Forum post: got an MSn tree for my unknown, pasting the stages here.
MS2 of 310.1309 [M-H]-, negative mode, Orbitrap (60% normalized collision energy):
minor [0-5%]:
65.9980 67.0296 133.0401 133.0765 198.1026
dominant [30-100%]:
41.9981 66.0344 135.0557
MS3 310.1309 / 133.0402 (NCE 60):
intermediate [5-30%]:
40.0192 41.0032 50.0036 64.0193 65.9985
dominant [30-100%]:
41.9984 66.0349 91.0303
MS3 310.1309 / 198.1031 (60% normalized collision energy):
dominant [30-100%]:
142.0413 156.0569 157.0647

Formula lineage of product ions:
C16H16N5O2-, minus C9H11N3O gives C7H5N2O-
Q: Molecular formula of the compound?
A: C16H17N5O2
Q: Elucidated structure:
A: O=C(Nc1cnc(CC2CC2)nc1)c1cc(=O)[nH]c(C2CC2)n1
